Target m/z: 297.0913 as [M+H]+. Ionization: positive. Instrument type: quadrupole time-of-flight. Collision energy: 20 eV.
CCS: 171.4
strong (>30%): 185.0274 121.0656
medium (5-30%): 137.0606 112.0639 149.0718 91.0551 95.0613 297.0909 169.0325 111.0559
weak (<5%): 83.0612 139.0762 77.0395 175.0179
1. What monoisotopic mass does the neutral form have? 296.0831
2. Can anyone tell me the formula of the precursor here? C13H17N2O4S+
3. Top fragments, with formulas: 185.0274 C8H9O3S+; 121.0656 C8H9O+; 112.0639 C5H8N2O+; 95.0613 C5H7N2+; 91.0551 C7H7+
4. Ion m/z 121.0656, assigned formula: C8H9O+
5. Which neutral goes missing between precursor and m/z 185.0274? C5H8N2O
6. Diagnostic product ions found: 77.0395 = phenyl
7. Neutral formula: C13H16N2O4S
8. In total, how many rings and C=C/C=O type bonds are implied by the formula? 7
9. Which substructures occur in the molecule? methoxy; sulfonamide; benzene ring
10. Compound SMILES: COc1ccc(S(=O)(=O)NCCc2cnoc2)cc1C
11. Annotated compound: 4-methoxy-3-methyl-N-[2-(1,2-oxazol-4-yl)ethyl]benzene-1-sulfonamide
